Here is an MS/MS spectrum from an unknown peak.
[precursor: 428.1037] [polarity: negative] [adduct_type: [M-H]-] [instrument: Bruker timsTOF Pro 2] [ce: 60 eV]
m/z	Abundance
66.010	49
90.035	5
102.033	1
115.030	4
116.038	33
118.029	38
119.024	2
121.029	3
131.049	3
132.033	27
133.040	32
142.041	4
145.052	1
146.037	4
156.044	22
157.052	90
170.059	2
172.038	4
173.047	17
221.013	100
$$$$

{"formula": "C19H19N5O5S", "smiles": "COc1ccc(CCNC(=O)c2nc3n(n2)-c2ccccc2S(=O)(=O)N3)cc1OC"}
